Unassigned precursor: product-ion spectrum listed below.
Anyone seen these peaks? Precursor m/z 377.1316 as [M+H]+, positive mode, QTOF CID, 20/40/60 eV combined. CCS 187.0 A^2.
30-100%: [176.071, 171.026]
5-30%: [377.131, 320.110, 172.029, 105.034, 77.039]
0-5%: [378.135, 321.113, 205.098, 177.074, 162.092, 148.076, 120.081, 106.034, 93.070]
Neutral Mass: 376.1235
Precursor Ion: C19H19F2N2O4+
Fragments: 176.071 C10H10NO2+; 171.026 C8H5F2O2+; 105.034 C7H5O+; 77.039 C6H5+
Diagnostic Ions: 77.039 = phenyl
Formula: C19H18F2N2O4
Rdbe: 11
Groups: amide, benzene ring, pyridine
Smiles: FC1(F)Oc2ccc(CN(C)C(=O)c3cc4c([nH]c3=O)CCCC4)cc2O1
